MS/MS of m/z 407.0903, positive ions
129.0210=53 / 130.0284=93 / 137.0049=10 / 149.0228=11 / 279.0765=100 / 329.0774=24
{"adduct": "[M+H]+", "candidate_formulas": "C21H15ClN4O3 (-0.6 ppm), C16H12F2N6O5 (-1.7 ppm), C12H8F6N10 (-1.8 ppm), C18H22Cl2F2N2S (-4.6 ppm); 118 CHNOPSFCl formulas within 5 ppm", "formula": "C21H15ClN4O3", "smiles": "COc1ccc(NC(=O)c2ccc(C#N)cc2)c(C(=O)Nc2ccc(Cl)cn2)c1", "instrument": "Orbitrap ID-X", "collision_energy": "NCE 15/20/60 merged"}
